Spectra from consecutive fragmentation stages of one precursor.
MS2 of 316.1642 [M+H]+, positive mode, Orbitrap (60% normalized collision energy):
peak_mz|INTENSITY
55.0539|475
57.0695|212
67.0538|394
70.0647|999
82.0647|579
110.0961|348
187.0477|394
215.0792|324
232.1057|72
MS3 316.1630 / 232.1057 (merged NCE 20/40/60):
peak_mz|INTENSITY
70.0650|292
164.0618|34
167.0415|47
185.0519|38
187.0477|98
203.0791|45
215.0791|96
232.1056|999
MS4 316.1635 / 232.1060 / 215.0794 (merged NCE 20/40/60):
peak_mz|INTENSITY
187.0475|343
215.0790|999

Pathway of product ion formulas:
C15H21F3N3O+, minus C5H8O gives C10H13F3N3+, minus H3N gives C10H10F3N2+
Formula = C15H20F3N3O
Name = N-[1-(oxan-4-yl)pyrrolidin-3-yl]-3-(trifluoromethyl)pyridin-2-amine
Smiles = FC(F)(F)c1cccnc1NC1CCN(C2CCOCC2)C1
